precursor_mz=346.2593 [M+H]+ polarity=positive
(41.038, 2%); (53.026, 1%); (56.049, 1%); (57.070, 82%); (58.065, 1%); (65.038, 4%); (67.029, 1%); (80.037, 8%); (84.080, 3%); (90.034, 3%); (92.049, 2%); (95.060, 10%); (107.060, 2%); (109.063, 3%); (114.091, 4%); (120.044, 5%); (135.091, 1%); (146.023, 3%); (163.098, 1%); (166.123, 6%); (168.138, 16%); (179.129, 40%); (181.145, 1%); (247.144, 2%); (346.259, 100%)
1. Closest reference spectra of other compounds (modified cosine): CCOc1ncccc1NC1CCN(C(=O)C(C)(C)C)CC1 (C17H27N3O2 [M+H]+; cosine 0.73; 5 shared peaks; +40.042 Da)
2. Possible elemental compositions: C19H39NS2 (-1.1 ppm), C14H31F4N5 (+1.3 ppm), C19H31N5O (-2.4 ppm); 4 CHNOPSFCl formulas within 5 ppm
3. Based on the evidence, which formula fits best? C19H31N5O
4. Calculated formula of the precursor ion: C19H32N5O+
5. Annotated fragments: 179.129 C9H15N4+; 168.138 C10H18NO+; 166.123 C10H16NO+; 114.091 C6H12NO+; 84.080 C5H10N+; 80.037 C4H4N2+; 65.038 C5H5+; 57.070 C4H9+
6. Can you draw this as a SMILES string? CN(C)c1cc(N(C2CC2)C2CCN(C(=O)C(C)(C)C)CC2)ncn1
7. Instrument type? Orbitrap ID-X, MSn scans merged into one pseudo-MS2
8. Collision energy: merged NCE 20/40/45/60
